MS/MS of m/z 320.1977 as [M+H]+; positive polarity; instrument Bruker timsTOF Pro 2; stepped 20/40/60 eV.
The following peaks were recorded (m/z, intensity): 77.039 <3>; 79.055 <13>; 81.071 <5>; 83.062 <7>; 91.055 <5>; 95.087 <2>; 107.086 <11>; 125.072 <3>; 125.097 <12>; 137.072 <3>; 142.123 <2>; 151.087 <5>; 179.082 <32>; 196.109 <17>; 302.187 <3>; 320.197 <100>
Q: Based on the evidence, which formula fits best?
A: C17H25N3O3
Q: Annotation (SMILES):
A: n1oc(CCCC(=O)NC2CCCC3OCCC23)nc1C1CC1
